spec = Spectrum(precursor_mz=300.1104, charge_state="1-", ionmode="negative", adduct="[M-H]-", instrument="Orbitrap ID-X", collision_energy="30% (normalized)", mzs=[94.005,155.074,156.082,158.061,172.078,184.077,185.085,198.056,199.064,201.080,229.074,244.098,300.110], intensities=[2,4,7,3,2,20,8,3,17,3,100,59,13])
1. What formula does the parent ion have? C14H14N5O3-
2. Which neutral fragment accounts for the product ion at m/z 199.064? C2H5N4O
3. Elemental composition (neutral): C14H15N5O3
4. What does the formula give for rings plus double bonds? 10
5. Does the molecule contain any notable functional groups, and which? ester, methoxy, aniline nitrogen, benzene ring
6. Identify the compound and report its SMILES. COC(=O)C1=C(C)Nc2nnnn2C1c1cccc(OC)c1
7. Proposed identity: methyl 7-(3-methoxyphenyl)-5-methyl-4,7-dihydrotetrazolo[1,5-a]pyrimidine-6-carboxylate
